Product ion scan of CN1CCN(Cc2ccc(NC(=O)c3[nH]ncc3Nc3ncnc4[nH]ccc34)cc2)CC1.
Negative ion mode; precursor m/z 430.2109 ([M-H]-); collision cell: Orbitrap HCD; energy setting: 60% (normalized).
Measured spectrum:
large (>30%)	116.0250 [C6H2N3-],118.0406 [C6H4N3-],143.0359,145.0515,199.0729 [C9H7N6-],225.0521 [C10H5N6O-]
medium (5-30%)	91.0297,122.0606 [C7H8NO-],169.0515 [C9H5N4-],172.0623,182.0465 [C9H4N5-]
small (<5%)	132.0436 [C6H4N4-],156.0436,170.0349,170.0471,171.0672 [C9H7N4-]
